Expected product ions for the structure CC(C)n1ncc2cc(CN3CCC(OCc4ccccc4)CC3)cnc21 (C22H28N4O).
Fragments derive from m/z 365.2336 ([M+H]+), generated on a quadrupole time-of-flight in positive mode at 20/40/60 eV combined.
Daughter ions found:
strong (>30%): 132.056 174.103
medium (5-30%): 105.045 365.235
CCS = 201.0
